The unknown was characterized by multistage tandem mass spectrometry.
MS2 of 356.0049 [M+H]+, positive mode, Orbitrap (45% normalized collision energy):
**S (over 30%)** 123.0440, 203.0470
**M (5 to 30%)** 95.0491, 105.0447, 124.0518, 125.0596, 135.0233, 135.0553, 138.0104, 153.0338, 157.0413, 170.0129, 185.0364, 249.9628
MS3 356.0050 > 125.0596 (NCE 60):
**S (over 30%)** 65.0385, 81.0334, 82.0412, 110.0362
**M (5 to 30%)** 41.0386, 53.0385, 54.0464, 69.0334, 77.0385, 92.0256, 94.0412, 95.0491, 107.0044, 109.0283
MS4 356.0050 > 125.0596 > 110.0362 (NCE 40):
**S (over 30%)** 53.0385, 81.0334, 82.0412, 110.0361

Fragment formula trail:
C14H16BrNO3P+ -(C7H7BrNOP)-> C7H9O2+ -(CH3)-> C6H6O2+
{"formula": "C14H15BrNO3P", "smiles": "COc1ccc(OP(C)(=O)Nc2cccc(Br)c2)cc1"}
